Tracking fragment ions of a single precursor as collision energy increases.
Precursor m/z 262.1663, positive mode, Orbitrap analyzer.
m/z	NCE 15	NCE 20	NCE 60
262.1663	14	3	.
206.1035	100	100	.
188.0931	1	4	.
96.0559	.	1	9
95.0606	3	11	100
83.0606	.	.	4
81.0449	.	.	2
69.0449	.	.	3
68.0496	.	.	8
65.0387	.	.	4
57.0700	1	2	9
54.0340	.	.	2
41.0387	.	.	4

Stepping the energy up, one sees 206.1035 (C9H12N5O+) lose its lead to 95.0606 (C5H7N2+).
What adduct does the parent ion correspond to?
[M+H]+
Fragment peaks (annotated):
206.1035 C9H12N5O+, 95.0606 C5H7N2+
From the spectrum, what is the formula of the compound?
C13H19N5O
Putative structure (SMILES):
Cc1cnn(CC(=O)Nc2cnn(C(C)(C)C)c2)c1
Which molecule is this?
N-(1-tert-butyl-1H-pyrazol-4-yl)-2-(4-methyl-1H-pyrazol-1-yl)acetamide
